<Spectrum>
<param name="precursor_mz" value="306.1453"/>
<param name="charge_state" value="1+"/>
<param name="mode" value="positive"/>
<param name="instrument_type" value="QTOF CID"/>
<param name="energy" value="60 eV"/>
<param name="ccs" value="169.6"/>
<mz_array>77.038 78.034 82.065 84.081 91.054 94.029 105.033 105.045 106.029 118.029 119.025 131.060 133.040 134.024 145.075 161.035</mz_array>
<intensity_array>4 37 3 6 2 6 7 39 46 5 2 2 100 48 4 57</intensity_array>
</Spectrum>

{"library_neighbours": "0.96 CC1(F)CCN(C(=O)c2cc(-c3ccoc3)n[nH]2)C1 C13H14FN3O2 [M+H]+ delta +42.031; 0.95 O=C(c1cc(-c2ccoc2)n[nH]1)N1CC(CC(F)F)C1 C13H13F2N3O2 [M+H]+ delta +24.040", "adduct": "[M+H]+", "neutral_mass": "305.1376", "formula": "C15H19N3O4", "fragments": "161.035 C8H5N2O2+, 133.040 C7H5N2O+, 105.045 C6H5N2+, 94.029 C5H4NO+, 78.034 C5H4N+", "groups": "amide; alcohol; morpholine; furan; pyrazole", "smiles": "CC1(C)CN(C(=O)c2cc(-c3ccoc3)n[nH]2)CC(CO)O1"}
